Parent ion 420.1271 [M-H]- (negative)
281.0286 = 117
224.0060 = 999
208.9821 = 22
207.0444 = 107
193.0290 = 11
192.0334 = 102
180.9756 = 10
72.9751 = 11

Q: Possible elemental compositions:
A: C19H24ClN5O2S (+1.1 ppm), C9H21F6N7O3S (+3.1 ppm), C10H20F4N9O3P (-4.5 ppm), C16H21F6NO5 (+4.7 ppm), C17H24FNO10 (-9.6 ppm); 174 CHNOPSFCl formulas within 10 ppm
Q: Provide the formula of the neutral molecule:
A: C19H24ClN5O2S
Q: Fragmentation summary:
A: 281.0286 C11H10ClN4OS-; 224.0060 C9H7ClN3S-; 192.0334 C9H7ClN3-
Q: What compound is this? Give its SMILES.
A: CC1CCCCC1NC(=O)NC(=O)CSc1nnc(-c2ccccc2Cl)n1C
Q: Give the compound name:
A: 3-(2-{[5-(2-chlorophenyl)-4-methyl-4H-1,2,4-triazol-3-yl]sulfanyl}acetyl)-1-(2-methylcyclohexyl)urea
Q: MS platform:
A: Bruker timsTOF Pro 2
Q: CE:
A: 40 eV
Q: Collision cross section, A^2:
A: 201.6
